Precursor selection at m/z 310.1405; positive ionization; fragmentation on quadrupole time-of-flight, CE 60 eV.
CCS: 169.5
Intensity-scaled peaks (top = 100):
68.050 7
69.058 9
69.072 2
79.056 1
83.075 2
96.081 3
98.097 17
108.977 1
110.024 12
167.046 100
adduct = [M+H]+
formula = C14H19N3O5
smiles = CCC1(C(=O)O)CCN(C(=O)c2cn(C)c(=O)n(C)c2=O)C1
